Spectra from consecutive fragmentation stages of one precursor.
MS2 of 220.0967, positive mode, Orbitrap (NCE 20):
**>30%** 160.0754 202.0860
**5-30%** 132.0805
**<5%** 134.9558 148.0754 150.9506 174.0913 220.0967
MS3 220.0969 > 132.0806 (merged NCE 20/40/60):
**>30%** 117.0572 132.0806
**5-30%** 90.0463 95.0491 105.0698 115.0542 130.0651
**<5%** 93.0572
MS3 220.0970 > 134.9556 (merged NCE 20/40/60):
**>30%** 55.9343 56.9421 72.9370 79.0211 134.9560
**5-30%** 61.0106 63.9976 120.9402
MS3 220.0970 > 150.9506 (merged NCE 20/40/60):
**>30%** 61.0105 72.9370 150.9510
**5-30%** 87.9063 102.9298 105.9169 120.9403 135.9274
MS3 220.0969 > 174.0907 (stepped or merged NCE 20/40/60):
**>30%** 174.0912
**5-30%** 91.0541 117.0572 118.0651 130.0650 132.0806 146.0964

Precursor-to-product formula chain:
C12H14NO3+ -(C3H4O3)-> C9H10N+
C12H14NO3+ -(CH2O2)-> C11H12NO+
- Selected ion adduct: [M+H]+
- Composition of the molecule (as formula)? C12H13NO3
- Give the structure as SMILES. O=C(O)CCN1C(=O)CCc2ccccc21
